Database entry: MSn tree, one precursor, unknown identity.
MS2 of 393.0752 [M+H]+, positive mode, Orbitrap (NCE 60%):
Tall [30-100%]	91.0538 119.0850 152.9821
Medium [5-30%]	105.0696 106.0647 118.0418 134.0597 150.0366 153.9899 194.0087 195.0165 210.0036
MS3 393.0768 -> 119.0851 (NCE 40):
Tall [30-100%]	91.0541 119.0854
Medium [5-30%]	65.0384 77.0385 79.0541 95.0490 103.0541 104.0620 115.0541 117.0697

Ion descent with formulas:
C18H21N2O2S3+ -(C9H10N2O2S3)-> C9H11+
{"formula": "C18H20N2O2S3", "smiles": "Cc1ccc(C)c(CNS(=O)(=O)c2cc(-c3csc(C)n3)sc2C)c1"}
